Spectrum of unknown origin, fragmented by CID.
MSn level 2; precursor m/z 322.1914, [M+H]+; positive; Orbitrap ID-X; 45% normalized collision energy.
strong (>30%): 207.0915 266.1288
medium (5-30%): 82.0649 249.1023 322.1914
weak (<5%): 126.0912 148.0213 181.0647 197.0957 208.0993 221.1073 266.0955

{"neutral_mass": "321.1841", "precursor_ion": "C20H24N3O+", "fragments": "266.1288 C16H16N3O+; 249.1023 C16H13N2O+; 221.1073 C15H13N2+; 208.0993 C14H12N2+; 207.0915 C14H11N2+; 82.0649 C5H8N+", "neutral_losses": "C4H8 (butene) to 266.1288", "formula": "C20H23N3O", "rdbe": "11", "groups": "amide, benzene ring, imidazole", "smiles": "CC(C)(C)NC(=O)CCc1ccc2nc(-c3ccccc3)[nH]c2c1"}
